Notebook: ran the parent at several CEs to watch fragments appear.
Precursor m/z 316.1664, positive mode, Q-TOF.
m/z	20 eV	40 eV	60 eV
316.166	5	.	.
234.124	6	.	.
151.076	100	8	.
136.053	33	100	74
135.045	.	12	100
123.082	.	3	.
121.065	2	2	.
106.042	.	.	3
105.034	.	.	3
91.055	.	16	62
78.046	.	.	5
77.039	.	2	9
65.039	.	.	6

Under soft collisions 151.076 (C9H11O2+) leads; under hard collisions 135.045 (C8H7O2+) leads.
Which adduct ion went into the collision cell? [M+H]+. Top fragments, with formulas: 151.076 C9H11O2+; 135.045 C8H7O2+; 91.055 C7H7+. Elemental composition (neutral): C17H21N3O3. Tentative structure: c1(OC)cccc(Cn2nccc2NC(=O)C2CCC2)c1OC. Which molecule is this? N-{1-[(2,3-dimethoxyphenyl)methyl]-1H-pyrazol-5-yl}cyclobutanecarboxamide.
